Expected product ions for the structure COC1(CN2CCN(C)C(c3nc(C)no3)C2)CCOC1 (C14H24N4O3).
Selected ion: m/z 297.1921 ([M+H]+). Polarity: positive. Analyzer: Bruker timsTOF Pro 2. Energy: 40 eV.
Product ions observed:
> 213.1603 23 = C11H21N2O2+
> 198.1376 6 = C10H18N2O2+
> 181.1342 12 = C10H17N2O+
> 113.1081 6 = C6H13N2+
> 111.0928 16 = C6H11N2+
> 98.0847 100 = C5H10N2+
> 97.0768 52 = C5H9N2+
> 83.0610 6 = C4H7N2+
> 83.0498 10 = C5H7O+
> 82.0660 2 = C5H8N+
> 70.0667 2 = C4H8N+
